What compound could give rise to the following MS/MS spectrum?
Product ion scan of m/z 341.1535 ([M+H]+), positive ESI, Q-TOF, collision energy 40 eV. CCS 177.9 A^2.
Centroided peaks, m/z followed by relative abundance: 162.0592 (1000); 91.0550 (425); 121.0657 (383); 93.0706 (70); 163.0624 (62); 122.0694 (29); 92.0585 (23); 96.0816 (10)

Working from [M+H]+: M = 341.1535 - 1.0073 = 340.1462 Da.
Mass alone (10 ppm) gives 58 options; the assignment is C16H24N2O4S, error +1.6 ppm, RDBE 6.
Formulas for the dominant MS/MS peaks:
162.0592 C6H12NO2S+, loss of C10H13NO2
121.0657 C8H9O+, loss of C8H16N2O3S
93.0706 C7H9+, loss of C9H16N2O4S
91.0550 C7H7+, loss of C9H18N2O4S; benzyl/tropylium
The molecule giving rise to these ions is COc1ccccc1CN(C)C(=O)CN(C)C1CCS(=O)(=O)C1 (C16H24N2O4S).
